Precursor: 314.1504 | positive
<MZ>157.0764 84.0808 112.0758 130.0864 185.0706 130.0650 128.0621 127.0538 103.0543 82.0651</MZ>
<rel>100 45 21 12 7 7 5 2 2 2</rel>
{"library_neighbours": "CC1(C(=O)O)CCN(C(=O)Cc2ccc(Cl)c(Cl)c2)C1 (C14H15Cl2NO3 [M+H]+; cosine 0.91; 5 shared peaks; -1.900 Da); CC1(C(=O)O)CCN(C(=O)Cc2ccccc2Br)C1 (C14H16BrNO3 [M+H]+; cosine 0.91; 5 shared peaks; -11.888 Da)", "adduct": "[M+H]+", "neutral_mass": "313.1426", "formula": "C17H19N3O3", "fragments": "185.0706 C11H9N2O+; 157.0764 C10H9N2+; 130.0864 C6H12NO2+; 112.0758 C6H10NO+; 84.0808 C5H10N+", "rdbe": "10", "smiles": "n1(-c2ccc(CC(=O)N3CCC(C)(C(=O)O)C3)cc2)cccn1", "instrument": "Bruker timsTOF Pro 2", "collision_energy": "40 eV", "ccs": "176.6"}
